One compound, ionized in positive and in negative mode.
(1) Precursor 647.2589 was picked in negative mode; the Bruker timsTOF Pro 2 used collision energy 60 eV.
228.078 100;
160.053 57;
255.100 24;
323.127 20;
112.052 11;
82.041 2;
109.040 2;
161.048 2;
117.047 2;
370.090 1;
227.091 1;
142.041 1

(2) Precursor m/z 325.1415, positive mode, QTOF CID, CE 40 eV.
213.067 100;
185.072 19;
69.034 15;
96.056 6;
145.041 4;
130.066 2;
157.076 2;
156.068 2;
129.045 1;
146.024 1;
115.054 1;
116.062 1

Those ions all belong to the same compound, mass 324.1331 from 647.2589 as [2M-H]-; 324.1342 from 325.1415 as [M+H]+.
{"formula": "C16H16N6O2", "fragments": "from the [M+H]+ precursor, 213.067 C12H9N2O2+; 185.072 C11H9N2O+; 145.041 C8H5N2O+; 96.056 C4H6N3+", "smiles": "Cc1nc(CNC(=O)c2cccc(-c3noc(C4CC4)n3)c2)n[nH]1"}
